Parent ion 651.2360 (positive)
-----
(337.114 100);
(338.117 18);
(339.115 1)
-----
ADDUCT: [2M+Na]+
NEUTRAL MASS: 314.1242
FORMULA: C15H17F3N2O2
PRECURSOR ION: C30H34F6N4NaO4+
INSTRUMENT: Bruker timsTOF Pro 2
COLLISION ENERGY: 40 eV
CCS: 237.4
